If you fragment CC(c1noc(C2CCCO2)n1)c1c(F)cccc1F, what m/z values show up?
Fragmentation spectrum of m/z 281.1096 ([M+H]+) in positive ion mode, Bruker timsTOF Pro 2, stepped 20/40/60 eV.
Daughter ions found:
71.050 8 C4H7O+
75.023 6 C6H3+
101.039 33
121.045 22
141.052 100 C8H7F2+
166.047 8
183.074 16 C9H9F2N2+
281.111 17 C14H15F2N2O2+
Ion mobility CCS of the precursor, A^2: 158.4
